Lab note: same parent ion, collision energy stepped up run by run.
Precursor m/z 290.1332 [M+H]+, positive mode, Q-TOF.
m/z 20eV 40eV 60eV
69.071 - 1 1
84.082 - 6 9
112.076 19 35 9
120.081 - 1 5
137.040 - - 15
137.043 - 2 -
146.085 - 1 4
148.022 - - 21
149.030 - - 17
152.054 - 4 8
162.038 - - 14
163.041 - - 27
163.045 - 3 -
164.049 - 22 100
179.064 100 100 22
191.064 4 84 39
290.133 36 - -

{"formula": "C15H19N3OS", "smiles": "Cc1ccc2sc(NCC3CCCNC3=O)nc2c1C"}
